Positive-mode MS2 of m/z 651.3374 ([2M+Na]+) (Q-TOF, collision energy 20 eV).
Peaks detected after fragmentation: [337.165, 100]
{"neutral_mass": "314.1743", "formula": "C17H22N4O2"}
